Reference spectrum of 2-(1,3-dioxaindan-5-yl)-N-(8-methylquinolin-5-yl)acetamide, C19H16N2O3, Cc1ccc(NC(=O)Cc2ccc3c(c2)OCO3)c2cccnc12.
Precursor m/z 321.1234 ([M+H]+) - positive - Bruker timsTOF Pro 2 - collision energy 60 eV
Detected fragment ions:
ProductMz	intensity	Annotation
77.0398	0.145	C6H5+
105.0342	0.082	C7H5O+
115.0547	0.091
117.0579	0.163	C8H7N+
130.0656	0.343	C9H8N+
135.0446	0.492	C8H7O2+
142.0530	0.123	C9H6N2+
142.0654	0.219	C10H8N+
143.0734	0.251	C10H9N+
144.0687	0.737	C9H8N2+
155.0613	0.065	C10H7N2+
157.0766	0.904	C10H9N2+
159.0922	0.862	C10H11N2+
170.0475	0.072	C10H6N2O+
183.0561	0.199	C11H7N2O+
185.0718	1.000	C11H9N2O+
